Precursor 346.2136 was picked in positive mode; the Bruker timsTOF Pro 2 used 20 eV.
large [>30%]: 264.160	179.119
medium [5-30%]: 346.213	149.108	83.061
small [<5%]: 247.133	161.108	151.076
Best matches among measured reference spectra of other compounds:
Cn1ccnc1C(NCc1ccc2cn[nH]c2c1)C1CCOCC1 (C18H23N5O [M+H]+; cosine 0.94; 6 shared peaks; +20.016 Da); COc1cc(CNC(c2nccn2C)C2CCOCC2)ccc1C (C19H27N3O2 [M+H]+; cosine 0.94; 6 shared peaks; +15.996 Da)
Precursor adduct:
[M+H]+
Possible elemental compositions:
C17H32NO4P (-1.7 ppm), C19H27N3O3 (+3.1 ppm), C12H24FN9O2 (+7.6 ppm); 26 CHNOPSFCl formulas within 10 ppm
Identify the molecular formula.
C19H27N3O3
Can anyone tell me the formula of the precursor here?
C19H28N3O3+
Write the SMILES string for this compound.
COc1cc(CNC(c2nccn2C)C2CCOCC2)cc(OC)c1
